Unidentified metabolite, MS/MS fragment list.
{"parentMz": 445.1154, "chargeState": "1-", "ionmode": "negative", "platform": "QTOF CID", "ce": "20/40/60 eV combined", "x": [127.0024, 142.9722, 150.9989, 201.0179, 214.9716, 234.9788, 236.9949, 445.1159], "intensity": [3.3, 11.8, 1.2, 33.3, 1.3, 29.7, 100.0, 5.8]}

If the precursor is [M-H]-, then M = 445.1154 + 1.0073 = 446.1227 Da.
10 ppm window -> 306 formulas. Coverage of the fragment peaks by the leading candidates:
C14H20FN8O6P -0.2 ppm, 100%
C21H26ClF2O4P +0.3 ppm, 100%
C16H28Cl2N2O8 +0.9 ppm, 100%
C23H24ClFN2O2S -1.0 ppm, 100%
While C23H24ClFN2O2S and C16H28Cl2N2O8 explain an equal share of the peaks, the assignment goes to C23H24ClFN2O2S (-1.0 ppm, RDBE 12).
The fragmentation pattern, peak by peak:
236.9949 C12H7ClFS-, loss of C11H16N2O2
234.9788 C12H5ClFS-, loss of C11H18N2O2
201.0179 C12H6FS-, loss of C11H17ClN2O2
127.0024 C6H4FS-, loss of C17H19ClN2O2
Fragment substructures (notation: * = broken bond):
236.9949 *c1c(F)cccc1Sc1ccc(Cl)cc1
234.9788 *c1c(F)cccc1Sc1ccc(Cl)cc1
201.0179 *c1ccc(Sc2cccc(F)c2*)cc1
127.0024 *Sc1cccc(F)c1*
Answer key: 2-[(4-chlorophenyl)sulfanyl]-6-fluoro-N-[4-(2-oxopyrrolidin-1-yl)cyclohexyl]benzamide (C23H24ClFN2O2S); SMILES O=C(NC1CCC(N2CCCC2=O)CC1)c1c(F)cccc1Sc1ccc(Cl)cc1
